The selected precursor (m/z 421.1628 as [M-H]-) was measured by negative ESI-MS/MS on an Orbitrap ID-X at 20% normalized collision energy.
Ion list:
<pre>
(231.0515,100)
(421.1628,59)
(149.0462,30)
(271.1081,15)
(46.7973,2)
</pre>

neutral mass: 422.1703
candidate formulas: C21H22N6O4 (-0.4 ppm), C17H26F3N4O3P (+1.5 ppm), C16H25F3N6O2S (-2.6 ppm), C22H23FN6S (+2.8 ppm), C14H27FN8O2S2 (+4.3 ppm); 91 CHNOPSFCl formulas within 5 ppm
formula: C21H22N6O4
precursor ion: C21H21N6O4-
smiles: Cc1ccc(N2CCN(C(=O)CCC(=O)Nc3ccc4[nH]c(=O)[nH]c4n3)CC2=O)cc1
